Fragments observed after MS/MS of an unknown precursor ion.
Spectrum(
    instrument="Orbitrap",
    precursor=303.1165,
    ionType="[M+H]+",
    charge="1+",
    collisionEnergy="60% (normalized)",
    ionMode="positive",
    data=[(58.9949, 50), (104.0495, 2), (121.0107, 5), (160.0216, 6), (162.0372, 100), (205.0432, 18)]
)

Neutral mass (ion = [M+H]+): 303.1165 - 1.0073 = 302.1092 Da.
Note: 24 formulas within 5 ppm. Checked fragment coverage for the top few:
C8H20ClFN6OS +0.1 ppm, 93%
C7H20FN6O2PS +0.7 ppm, 96%
C16H18N2O2S +1.1 ppm, 100%
C9H18N8S2 -1.2 ppm, 87%
C11H19ClN6S +3.9 ppm, 97%
Since C16H18N2O2S explains more fragment intensity than any rival, it was chosen (+1.1 ppm, RDBE 9).
With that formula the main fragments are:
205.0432 C10H9N2OS+, loss of C6H10O
162.0372 C9H8NS+, loss of C7H11NO2
160.0216 C9H6NS+, loss of C7H13NO2
Substructures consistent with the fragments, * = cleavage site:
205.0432 *NC(=O)c1cnc(-c2ccccc2)s1
162.0372 *c1cnc(-c2ccccc2)s1
160.0216 *c1cnc(-c2ccccc2)s1
Match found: C16H18N2O2S / CC1(NC(=O)c2cnc(-c3ccccc3)s2)CCOCC1
